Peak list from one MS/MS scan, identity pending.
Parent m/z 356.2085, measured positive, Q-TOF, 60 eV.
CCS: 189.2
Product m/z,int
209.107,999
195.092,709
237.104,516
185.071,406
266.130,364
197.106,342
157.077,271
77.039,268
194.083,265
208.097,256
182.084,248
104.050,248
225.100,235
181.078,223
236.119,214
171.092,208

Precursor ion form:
[M+H]+
Deduce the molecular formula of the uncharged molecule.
C19H25N5O2
Write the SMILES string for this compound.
CCNC(=O)c1cn(-c2ccccc2)nc1C1CCCN(CC(N)=O)C1
